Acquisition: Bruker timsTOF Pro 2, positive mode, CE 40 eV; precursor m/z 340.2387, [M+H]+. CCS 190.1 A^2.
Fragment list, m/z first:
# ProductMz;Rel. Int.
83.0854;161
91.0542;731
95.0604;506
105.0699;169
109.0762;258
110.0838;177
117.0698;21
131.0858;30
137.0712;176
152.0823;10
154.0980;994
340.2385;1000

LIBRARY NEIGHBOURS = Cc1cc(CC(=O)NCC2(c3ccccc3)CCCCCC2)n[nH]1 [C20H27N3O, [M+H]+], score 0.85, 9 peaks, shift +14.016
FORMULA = C21H29N3O
PRECURSOR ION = C21H30N3O+
FRAGMENTS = 154.0980 C7H12N3O+, 95.0604 C5H7N2+, 91.0542 C7H7+
SMILES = Cn1cncc1CCC(=O)NC(CC1CCCCC1)c1ccccc1
